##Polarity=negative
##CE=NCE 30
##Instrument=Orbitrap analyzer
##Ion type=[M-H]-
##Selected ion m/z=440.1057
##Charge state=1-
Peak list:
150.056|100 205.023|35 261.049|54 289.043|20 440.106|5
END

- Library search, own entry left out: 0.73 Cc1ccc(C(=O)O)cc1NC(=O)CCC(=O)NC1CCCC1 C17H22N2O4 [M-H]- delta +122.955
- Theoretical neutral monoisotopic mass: 441.1148
- Candidate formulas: C14H27ClF2NO8P (-0.3 ppm), C23H21F2N3S2 (-3.4 ppm), C19H18F3N3O6 (-4.1 ppm), C21H25Cl2NO5 (+4.5 ppm); 131 CHNOPSFCl formulas within 5 ppm
- Formula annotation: C19H18F3N3O6
- What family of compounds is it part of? Benzenoids > Benzene and substituted derivatives > Anilides
- Putative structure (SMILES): CC(=O)Nc1ccc(OCC(C)(O)C(=O)Nc2ccc([N+](=O)[O-])c(C(F)(F)F)c2)cc1
- Molecule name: Andarine
